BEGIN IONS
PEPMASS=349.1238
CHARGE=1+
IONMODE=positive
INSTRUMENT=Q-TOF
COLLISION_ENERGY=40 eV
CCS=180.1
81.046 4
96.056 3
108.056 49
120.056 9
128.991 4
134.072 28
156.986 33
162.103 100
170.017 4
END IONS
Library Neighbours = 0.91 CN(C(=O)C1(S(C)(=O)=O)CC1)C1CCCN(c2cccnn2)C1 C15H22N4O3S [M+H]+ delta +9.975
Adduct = [M+H]+
Candidate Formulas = C17H18ClFN4O (+3.5 ppm), C22H20O2S (-5.4 ppm), C15H14F2N6O2 (+5.4 ppm), C11H23ClF2N4O2S (-9.5 ppm); 92 CHNOPSFCl formulas within 10 ppm
Formula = C17H18ClFN4O
Rdbe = 10
Groups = amide; benzene ring; piperidine; aryl fluoride; aryl chloride
Smiles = CN(C(=O)c1ccc(Cl)c(F)c1)C1CCCN(c2cccnn2)C1
Name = 4-chloro-3-fluoro-N-methyl-N-[1-(pyridazin-3-yl)piperidin-3-yl]benzamide
